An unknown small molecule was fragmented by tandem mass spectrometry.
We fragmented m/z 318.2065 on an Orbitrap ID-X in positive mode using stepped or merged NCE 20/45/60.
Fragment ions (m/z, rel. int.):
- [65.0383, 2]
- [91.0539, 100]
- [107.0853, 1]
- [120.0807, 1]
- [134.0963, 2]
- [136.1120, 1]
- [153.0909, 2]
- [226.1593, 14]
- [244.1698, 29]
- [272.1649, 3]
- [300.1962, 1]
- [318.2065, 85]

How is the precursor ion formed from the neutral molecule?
[M+H]+
Losses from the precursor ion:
C2H6O (ethanol) to 272.1649; C3H6O2 (C3H6O2 (methyl acetate or propionic acid)) to 244.1698
Best-fit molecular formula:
C19H27NO3
Propose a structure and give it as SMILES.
CCOC(=O)C12CCC(O)CC1CCN(Cc1ccccc1)C2
